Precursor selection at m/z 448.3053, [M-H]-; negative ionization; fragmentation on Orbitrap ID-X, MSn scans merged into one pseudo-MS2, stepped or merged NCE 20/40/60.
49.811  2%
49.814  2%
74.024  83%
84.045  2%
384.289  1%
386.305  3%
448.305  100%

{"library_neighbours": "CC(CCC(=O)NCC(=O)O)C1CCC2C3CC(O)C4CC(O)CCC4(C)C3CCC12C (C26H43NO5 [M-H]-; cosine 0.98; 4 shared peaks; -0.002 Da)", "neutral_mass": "449.3141", "formula": "C26H43NO5", "fragments": "386.305 C25H40NO2-, 74.024 C2H4NO2-", "diagnostic_ions": "74.024 = glycinate", "np_class": "Terpenoids; Steroids", "smiles": "CC(CCC(=O)NCC(=O)O)C1CCC2C3C(O)CC4CC(O)CCC4(C)C3CCC12C", "reported_from": "Homo sapiens"}
